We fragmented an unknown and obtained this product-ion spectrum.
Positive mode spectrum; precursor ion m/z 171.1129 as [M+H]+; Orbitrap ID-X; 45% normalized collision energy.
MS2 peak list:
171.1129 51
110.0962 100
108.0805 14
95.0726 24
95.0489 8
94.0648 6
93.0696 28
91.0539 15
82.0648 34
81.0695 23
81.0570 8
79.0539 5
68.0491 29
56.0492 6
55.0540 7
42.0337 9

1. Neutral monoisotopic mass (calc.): 170.1055
2. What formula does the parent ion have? C8H15N2O2+
3. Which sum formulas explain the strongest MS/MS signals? 110.0962 C7H12N+; 95.0726 C6H9N+; 93.0696 C7H9+; 82.0648 C5H8N+; 68.0491 C4H6N+
4. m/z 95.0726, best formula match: C6H9N+
5. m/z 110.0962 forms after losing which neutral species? CH3NO2
6. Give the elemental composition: C8H14N2O2
7. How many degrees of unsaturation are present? 3
8. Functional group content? carboxylic acid, primary amine, tertiary amine, piperidine
9. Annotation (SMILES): NC1(C(=O)O)CN2CCC1CC2
